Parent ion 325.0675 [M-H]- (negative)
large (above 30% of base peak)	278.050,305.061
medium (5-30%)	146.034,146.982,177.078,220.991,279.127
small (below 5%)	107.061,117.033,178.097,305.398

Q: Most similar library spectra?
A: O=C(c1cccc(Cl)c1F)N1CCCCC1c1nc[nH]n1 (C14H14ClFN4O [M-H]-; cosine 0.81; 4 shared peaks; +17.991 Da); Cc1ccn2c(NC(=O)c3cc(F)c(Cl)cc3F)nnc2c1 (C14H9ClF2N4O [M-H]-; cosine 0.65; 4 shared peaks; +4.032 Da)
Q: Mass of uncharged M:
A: 326.0746
Q: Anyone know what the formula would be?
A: C14H13ClF2N4O
Q: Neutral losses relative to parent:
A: FH (hydrogen fluoride) to 305.061
Q: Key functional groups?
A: amide, benzene ring, piperidine, aryl fluoride, aryl chloride
Q: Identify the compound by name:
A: 1-(3-chloro-2,4-difluorobenzoyl)-2-(1H-1,2,4-triazol-3-yl)piperidine
Q: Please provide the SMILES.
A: O=C(c1ccc(F)c(Cl)c1F)N1CCCCC1c1nc[nH]n1
Q: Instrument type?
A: Bruker timsTOF Pro 2
Q: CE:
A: 20/40/60 eV combined
Q: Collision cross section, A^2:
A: 241.0
